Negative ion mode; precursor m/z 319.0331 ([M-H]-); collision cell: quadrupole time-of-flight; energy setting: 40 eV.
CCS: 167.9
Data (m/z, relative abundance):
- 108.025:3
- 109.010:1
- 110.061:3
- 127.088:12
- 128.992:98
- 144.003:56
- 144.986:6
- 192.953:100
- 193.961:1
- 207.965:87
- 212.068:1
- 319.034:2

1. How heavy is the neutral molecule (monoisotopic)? 320.0398
2. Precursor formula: C12H13ClFN2O3S-
3. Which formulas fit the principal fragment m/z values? 207.965 C6H4ClFNO2S-; 192.953 C6H3ClFO2S-; 128.992 C6H3ClF-; 127.088 C6H11N2O-
4. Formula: C12H14ClFN2O3S
5. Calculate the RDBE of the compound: 6
6. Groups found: amide, sulfonamide, benzene ring, aryl fluoride, aryl chloride
7. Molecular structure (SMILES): NC(=O)CC1(CNS(=O)(=O)c2cc(F)cc(Cl)c2)CC1
8. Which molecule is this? 2-{1-[(3-chloro-5-fluorobenzenesulfonamido)methyl]cyclopropyl}acetamide
